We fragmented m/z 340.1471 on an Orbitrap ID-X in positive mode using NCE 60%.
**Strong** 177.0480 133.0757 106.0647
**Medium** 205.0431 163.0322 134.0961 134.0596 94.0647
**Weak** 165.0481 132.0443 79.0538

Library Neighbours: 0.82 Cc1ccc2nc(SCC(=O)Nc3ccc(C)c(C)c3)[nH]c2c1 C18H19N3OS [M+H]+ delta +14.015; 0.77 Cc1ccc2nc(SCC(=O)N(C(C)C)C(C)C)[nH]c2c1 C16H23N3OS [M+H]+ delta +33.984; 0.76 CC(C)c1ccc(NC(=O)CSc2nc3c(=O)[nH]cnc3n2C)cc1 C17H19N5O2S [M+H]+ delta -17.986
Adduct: [M+H]+
Neutral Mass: 339.1405
Formula: C19H21N3OS
Precursor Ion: C19H22N3OS+
Fragments: 205.0431 C10H9N2OS+, 177.0480 C9H9N2S+, 163.0322 C8H7N2S+, 134.0961 C9H12N+, 134.0596 C8H8NO+, 133.0757 C8H9N2+, 106.0647 C7H8N+, 94.0647 C6H8N+
Smiles: Cc1cccc2[nH]c(SCC(=O)N(c3ccccc3)C(C)C)nc12
